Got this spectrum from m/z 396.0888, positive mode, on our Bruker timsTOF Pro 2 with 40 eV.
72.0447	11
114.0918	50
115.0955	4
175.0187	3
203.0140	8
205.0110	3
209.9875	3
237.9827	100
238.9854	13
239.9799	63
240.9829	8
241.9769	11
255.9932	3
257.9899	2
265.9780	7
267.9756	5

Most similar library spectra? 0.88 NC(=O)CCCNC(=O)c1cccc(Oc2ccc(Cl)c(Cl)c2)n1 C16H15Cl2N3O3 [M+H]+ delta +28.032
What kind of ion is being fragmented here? [M+H]+
What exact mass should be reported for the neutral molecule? 395.0803
Chemical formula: C18H19Cl2N3O3
Molecular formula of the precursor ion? C18H20Cl2N3O3+
Fragment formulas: 237.9827 C11H6Cl2NO+, 114.0918 C6H12NO+, 72.0447 C3H6NO+
Seeing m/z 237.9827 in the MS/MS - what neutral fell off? C7H14N2O2
Substructures: amide; benzene ring; pyridine; aryl chloride
Name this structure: 4-{[6-(3,4-dichlorophenoxy)pyridin-2-yl]formamido}-N,N-dimethylbutanamide
Enter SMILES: Clc1ccc(Oc2cccc(C(=O)NCCCC(=O)N(C)C)n2)cc1Cl
